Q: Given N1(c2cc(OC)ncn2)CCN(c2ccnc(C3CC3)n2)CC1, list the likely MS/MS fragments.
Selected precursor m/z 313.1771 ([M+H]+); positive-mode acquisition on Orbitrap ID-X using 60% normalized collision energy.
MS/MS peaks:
TALL (> 30 %): 109.076,137.071 [C7H9N2O+],178.097 [C9H12N3O+]
MEDIUM (5–30 %): 68.049 [C4H6N+],70.065 [C4H8N+],95.060,96.044,111.055 [C5H7N2O+],119.060 [C7H7N2+],133.063 [C7H7N3+],135.092,152.081 [C7H10N3O+],162.102 [C9H12N3+],188.118 [C11H14N3+]
SHORT (≤ 5 %): 42.034 [C2H4N+],44.049 [C2H6N+],69.044 [C3H5N2+],70.028,94.065
